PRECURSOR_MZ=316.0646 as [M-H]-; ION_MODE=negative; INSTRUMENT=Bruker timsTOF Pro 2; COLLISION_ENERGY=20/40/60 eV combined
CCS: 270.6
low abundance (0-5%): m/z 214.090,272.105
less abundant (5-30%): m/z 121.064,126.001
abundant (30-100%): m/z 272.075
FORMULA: C16H15NO4S
SMILES: CC(NC(=O)c1ccc(C(=O)O)s1)C1COc2ccccc21
